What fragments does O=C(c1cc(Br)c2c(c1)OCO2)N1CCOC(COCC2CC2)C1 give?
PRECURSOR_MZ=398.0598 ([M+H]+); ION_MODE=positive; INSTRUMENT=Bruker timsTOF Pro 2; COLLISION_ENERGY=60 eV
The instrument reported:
data = [(92.0254, 3.3), (116.9324, 3.3), (142.9491, 67.8), (198.9387, 87.8), (216.9482, 2.1), (226.9342, 100.0)]
Ion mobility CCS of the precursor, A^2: 183.1
